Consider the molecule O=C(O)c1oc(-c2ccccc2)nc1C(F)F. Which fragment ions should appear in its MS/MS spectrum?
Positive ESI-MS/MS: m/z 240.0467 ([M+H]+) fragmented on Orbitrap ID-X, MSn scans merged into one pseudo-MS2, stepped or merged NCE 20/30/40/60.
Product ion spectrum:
240.0464/100 = C11H8F2NO3+
104.0494/99
190.0497/65 = C10H8NO3+
164.0505/48
116.0494/46 = C8H6N+
73.0084/45
51.0229/33
95.0491/32
77.0384/30 = C6H5+
89.0385/27
144.0442/23 = C9H6NO+
109.0448/16
